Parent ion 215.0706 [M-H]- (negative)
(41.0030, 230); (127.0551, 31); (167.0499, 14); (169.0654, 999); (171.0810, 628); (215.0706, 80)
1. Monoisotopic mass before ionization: 216.0786
2. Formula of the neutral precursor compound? C13H12O3
3. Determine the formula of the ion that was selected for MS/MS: C13H11O3-
4. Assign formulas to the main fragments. 171.0810 C12H11O-, 169.0654 C12H9O-, 127.0551 C10H7-, 41.0030 C2HO-
5. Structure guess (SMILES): CC(O)(C(=O)O)c1cccc2ccccc12
6. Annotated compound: 2-hydroxy-2-(naphthalen-1-yl)propanoic acid
7. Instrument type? Orbitrap ID-X, MSn scans merged into one pseudo-MS2
8. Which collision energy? stepped or merged NCE 15/20/40/60
